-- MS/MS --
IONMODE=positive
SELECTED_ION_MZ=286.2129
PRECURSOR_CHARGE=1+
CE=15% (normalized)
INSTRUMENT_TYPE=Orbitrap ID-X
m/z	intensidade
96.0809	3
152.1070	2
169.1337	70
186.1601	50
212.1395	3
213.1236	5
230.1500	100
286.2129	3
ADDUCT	[M+H]+
NEUTRAL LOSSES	C4H8 (butene) to 230.1500; C5H8O2 (a Boc group, as isobutene + CO2) to 186.1601
FORMULA	C14H27N3O3
SMILES	CN(C)C(=O)C1CCC(N)C(NC(=O)OC(C)(C)C)C1
